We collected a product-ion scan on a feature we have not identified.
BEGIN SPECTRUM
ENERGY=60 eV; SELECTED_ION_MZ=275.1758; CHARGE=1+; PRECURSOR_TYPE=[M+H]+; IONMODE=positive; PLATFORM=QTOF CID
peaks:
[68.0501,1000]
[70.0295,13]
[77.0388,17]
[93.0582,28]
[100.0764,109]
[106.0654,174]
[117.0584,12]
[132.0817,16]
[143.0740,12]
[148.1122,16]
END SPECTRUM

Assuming [M+H]+, subtracting the adduct gives 275.1758 - 1.0073 = 274.1685 Da for the neutral.
How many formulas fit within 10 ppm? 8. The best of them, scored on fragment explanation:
C9H22N8S -1.1 ppm, 87%
C16H22N2O2 +1.4 ppm, 100%
C13H23FN2O3 -2.7 ppm, 85%
C11H23ClN6 +4.6 ppm, 74%
C9H19FN8O +7.1 ppm, 100%
Tie-break: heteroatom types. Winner C16H22N2O2 (+1.4 ppm, RDBE 7); runner-up C9H19FN8O needs more element kinds.
Key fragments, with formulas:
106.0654 C7H8N+, loss of C9H15NO2
100.0764 C5H10NO+, loss of C11H13NO
68.0501 C4H6N+, loss of C12H17NO2
The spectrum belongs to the C16H22N2O2 compound COC1CNC(C(=O)N2CC(C)(C)c3ccccc32)C1.
Spatial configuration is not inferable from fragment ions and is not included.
